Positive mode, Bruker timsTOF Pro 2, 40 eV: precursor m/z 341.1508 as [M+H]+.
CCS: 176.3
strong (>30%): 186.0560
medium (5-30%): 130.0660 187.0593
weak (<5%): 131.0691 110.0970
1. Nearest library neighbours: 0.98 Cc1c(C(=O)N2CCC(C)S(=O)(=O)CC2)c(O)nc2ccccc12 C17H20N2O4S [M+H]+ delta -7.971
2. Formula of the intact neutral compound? C19H20N2O4
3. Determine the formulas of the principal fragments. 186.0560 C11H8NO2+, 130.0660 C9H8N+
4. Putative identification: (3aS,6aR)-2-(2-hydroxy-4-methylquinoline-3-carbonyl)-octahydrocyclopenta[c]pyrrole-3a-carboxylic acid
5. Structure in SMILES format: Cc1c(C(=O)N2CC3CCCC3(C(=O)O)C2)c(O)nc2ccccc12
